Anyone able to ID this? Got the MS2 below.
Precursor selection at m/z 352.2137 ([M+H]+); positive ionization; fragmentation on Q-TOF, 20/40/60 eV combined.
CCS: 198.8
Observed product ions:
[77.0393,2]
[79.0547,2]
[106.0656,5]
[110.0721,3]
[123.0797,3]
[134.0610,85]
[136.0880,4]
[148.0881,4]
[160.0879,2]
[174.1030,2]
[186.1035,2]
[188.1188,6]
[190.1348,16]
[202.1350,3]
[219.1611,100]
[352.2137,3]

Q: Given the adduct [M+H]+, what is the neutral mass? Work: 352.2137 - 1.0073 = 351.2064 Da.
24 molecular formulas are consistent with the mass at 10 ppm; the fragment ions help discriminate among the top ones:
C20H25N5O +1.5 ppm, 100%
C17H26FN5O2 -1.8 ppm, 100%
C18H30N3O2P -3.2 ppm, 100%
C19H29NO5 +5.3 ppm, 100%
C20H25N5O or C19H29NO5? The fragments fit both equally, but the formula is C20H25N5O (+1.5 ppm, RDBE 11).
Assign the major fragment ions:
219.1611 C12H19N4+, loss of C8H7NO
190.1348 C11H16N3+, loss of C9H10N2O
188.1188 C11H14N3+, loss of C9H12N2O
148.0881 C8H10N3+, loss of C12H16N2O
136.0880 C7H10N3+, loss of C13H16N2O
134.0610 C8H8NO+, loss of C12H18N4
106.0656 C7H8N+, loss of C13H18N4O
Verdict: Cc1cnccc1CC(=O)N1CC(c2nc(C3CC3)n[nH]2)C(C2CC2)C1 (formula C20H25N5O).
